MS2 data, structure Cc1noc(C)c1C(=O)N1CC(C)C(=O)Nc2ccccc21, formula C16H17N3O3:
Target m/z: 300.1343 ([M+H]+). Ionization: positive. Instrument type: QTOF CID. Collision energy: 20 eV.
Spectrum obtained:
- strong [30-100%]: 124.040 [C6H6NO2+], 159.092 [C10H11N2+]
- medium [5-30%]: 82.030 [C4H4NO+], 214.098 [C12H12N3O+], 300.135 [C16H18N3O3+]
